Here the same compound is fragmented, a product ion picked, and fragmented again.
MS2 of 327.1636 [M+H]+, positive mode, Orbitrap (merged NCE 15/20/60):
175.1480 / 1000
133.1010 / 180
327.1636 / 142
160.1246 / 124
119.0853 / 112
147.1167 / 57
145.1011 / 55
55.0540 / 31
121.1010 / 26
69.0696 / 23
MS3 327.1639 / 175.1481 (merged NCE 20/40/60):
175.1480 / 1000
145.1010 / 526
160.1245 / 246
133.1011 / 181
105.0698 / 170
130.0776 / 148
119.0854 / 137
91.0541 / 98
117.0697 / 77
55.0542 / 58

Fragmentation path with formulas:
C18H23N4S+, minus C5H4N4S gives C13H19+
{"formula": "C18H22N4S", "smiles": "Cc1cc(C(C)(C)C)cc(C)c1CSc1ncnc2nc[nH]c12", "name": "4-tert-butyl-2,6-dimethylbenzyl 9H-purin-6-yl sulfide"}
